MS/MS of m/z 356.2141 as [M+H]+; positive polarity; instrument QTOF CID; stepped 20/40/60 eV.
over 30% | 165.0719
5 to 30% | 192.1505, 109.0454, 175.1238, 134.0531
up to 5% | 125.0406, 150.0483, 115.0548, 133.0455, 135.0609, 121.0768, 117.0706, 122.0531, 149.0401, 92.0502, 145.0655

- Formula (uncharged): C21H26FN3O
- Output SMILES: COc1ccc2c(c1F)CCC2NC1CCN(Cc2ccccn2)CC1
